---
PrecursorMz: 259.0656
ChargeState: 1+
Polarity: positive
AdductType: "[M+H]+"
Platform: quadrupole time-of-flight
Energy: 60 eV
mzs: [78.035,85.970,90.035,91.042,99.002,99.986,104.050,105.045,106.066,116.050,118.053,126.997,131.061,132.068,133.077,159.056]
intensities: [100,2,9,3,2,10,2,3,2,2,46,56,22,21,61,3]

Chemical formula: C12H10N4OS
Proposed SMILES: Cc1nc2ccccn2c1C(=O)Nc1nccs1
